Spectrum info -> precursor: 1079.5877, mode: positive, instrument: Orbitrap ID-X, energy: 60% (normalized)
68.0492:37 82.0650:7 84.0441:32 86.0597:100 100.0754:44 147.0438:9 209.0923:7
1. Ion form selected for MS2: [M+H]+
2. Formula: C51H82N8O17
3. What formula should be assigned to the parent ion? C51H83N8O17+
4. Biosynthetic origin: Amino acids and Peptides > Oligopeptides
5. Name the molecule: Pneumocandin A0
6. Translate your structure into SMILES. CCC(C)CC(C)CCCCCCCCC(=O)NC1CC(O)C(O)NC(=O)C2C(O)C(C)CN2C(=O)C(C(O)CC(N)=O)NC(=O)C(C(O)C(O)c2ccc(O)cc2)NC(=O)C2CC(O)CN2C(=O)C(C(C)O)NC1=O
7. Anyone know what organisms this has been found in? Glarea lozoyensis
